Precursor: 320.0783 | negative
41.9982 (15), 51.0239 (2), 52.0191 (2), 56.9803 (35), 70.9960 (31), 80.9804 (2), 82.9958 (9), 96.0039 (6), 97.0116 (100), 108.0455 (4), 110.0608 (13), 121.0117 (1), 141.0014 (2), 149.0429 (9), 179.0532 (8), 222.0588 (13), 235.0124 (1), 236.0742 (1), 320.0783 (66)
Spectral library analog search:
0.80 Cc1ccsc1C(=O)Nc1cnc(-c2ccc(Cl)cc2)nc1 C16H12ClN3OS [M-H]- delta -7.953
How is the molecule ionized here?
[M-H]-
Give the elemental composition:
C16H19NO2S2
Write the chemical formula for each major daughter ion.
222.0588 C11H12NO2S-, 110.0608 C6H8NO-, 97.0116 C5H5S-, 82.9958 C4H3S-, 41.9982 CNO-
Diagnostic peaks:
41.9982 = cyanate
SMILES:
C1CC(C(NC(=O)c2cc(C)cs2)c2cccs2)CCO1
Instrument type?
Orbitrap ID-X, MSn scans merged into one pseudo-MS2
Energy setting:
merged NCE 20/30/40/60
